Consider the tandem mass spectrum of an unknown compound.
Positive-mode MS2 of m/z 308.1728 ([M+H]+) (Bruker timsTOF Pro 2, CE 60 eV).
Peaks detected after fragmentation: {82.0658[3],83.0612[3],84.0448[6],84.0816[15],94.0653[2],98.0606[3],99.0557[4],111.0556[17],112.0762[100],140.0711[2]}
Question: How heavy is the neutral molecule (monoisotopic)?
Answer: 307.1644
Question: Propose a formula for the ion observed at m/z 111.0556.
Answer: C5H7N2O+
Question: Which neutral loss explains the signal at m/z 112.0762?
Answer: C8H12N4O2
Question: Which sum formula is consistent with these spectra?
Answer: C14H21N5O3
Question: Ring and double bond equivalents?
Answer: 7
Question: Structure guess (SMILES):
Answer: CCCc1nc(CN2CC(C)OC(c3nnc(C)o3)C2)no1
Question: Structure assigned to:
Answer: (2R,6R)-2-methyl-6-(5-methyl-1,3,4-oxadiazol-2-yl)-4-[(5-propyl-1,2,4-oxadiazol-3-yl)methyl]morpholine
